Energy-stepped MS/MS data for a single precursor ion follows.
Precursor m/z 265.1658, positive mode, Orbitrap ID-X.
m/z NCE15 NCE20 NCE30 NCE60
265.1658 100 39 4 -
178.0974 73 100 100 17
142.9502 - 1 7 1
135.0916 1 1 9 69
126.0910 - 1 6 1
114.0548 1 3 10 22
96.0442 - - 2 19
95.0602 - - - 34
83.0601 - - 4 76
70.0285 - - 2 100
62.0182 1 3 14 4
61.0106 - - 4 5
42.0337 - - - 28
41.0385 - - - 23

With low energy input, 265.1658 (C13H21N4O2+) is the prominent product ion; with high energy input, 70.0285 (C3H4NO+) is.
Question: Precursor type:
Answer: [M+H]+
Question: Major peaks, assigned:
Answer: 178.0974 C9H12N3O+, 135.0916 C8H11N2+, 114.0548 C5H8NO2+, 96.0442 C5H6NO+, 95.0602 C5H7N2+, 83.0601 C4H7N2+, 70.0285 C3H4NO+, 42.0337 C2H4N+
Question: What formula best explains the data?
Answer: C13H20N4O2
Question: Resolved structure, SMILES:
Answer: Cc1cnn(C2CCN(C(=O)N3CCOCC3)C2)c1
